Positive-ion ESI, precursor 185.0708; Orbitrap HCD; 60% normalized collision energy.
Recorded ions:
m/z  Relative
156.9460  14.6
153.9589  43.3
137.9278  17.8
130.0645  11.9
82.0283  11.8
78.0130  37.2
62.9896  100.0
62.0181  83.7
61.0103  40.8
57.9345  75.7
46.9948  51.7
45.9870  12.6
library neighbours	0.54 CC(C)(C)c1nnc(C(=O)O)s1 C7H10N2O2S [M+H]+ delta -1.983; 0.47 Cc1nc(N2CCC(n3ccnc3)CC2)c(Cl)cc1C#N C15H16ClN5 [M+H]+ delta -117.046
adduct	[M+H-H2O]+
neutral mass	202.0742
formula	C11H10N2O2
class	Organoheterocyclic compounds > Diazanaphthalenes > Benzodiazines
np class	Alkaloids > Anthranilic acid alkaloids
smiles	c1(=O)c2ccccc2nc2n1CCC2O
name	Vasicinone
reported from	Justicia adhatoda, Peganum harmala and 6 more
